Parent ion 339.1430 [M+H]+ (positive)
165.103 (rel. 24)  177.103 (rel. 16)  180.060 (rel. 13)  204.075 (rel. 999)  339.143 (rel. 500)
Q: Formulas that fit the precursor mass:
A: C16H17F3N4O (+0.8 ppm), C18H20F2O4 (+8.2 ppm), C14H25ClFN2O2P (+9.2 ppm); 60 CHNOPSFCl formulas within 10 ppm
Q: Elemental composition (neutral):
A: C16H17F3N4O
Q: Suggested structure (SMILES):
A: O=C(CCN1CCc2[nH]nc(C(F)(F)F)c2C1)Nc1ccccc1
Q: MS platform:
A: Bruker timsTOF Pro 2
Q: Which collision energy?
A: 20 eV
Q: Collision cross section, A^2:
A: 180.1
